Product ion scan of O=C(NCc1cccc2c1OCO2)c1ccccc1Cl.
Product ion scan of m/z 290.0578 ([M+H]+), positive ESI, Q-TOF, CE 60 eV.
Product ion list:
75.023   6; 77.039   100; 79.055   19; 105.034   33; 111.000   38; 135.044   39; 138.997   19
